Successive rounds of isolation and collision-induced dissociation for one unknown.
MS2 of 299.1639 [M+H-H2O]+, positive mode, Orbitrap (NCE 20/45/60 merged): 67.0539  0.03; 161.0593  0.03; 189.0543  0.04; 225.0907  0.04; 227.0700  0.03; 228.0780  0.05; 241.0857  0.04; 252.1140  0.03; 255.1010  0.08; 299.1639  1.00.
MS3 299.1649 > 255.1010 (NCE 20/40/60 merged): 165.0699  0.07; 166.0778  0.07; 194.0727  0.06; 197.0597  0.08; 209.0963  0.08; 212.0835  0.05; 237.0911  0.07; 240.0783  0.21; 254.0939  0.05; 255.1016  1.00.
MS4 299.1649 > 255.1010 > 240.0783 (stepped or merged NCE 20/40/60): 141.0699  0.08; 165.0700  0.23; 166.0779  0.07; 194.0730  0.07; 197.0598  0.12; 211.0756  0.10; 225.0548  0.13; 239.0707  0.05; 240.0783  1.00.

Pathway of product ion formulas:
C19H23O3+ -(C3H8)-> C16H15O3+ -(CH3)-> C15H12O3+
Neutral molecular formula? C19H24O4
What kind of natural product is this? Polyketides > Aromatic polyketides
Annotation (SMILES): CCC(C)C=C(C)C=CC(=O)Cc1cc(O)c(C)c(O)c1C=O
Name: 6-[(3E,5E,7S)-5,7-dimethyl-2-oxonona-3,5-dienyl]-2,4-dihydroxy-3-methylbenzaldehyde
Anyone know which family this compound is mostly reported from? Trichocomaceae
